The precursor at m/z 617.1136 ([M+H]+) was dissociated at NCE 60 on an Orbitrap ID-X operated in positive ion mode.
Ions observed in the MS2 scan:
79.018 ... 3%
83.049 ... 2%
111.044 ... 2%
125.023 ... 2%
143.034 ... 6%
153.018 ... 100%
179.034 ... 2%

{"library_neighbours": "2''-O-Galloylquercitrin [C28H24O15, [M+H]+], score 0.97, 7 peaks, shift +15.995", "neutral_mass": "616.1064", "candidate_formulas": "C28H24O16 (-0.2 ppm), C23H24ClF2N6O8P (+2.2 ppm), C18H27F3N2O16S (+4.8 ppm); 570 CHNOPSFCl formulas within 5 ppm", "formula": "C28H24O16", "class": "Flavonoid glycosides", "np_class": "Shikimates and Phenylpropanoids; Flavonoids; Flavonols", "smiles": "CC1OC(Oc2c(-c3cc(O)c(O)c(O)c3)oc3cc(O)cc(O)c3c2=O)C(OC(=O)c2cc(O)c(O)c(O)c2)C(O)C1O", "name": "Gallomyricitrin"}
